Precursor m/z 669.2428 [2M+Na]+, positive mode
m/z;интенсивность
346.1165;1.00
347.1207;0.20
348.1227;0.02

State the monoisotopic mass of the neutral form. 323.1270
Molecular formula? C18H17N3O3
Instrument: Bruker timsTOF Pro 2
Collision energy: 20 eV
Collision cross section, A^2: 240.0
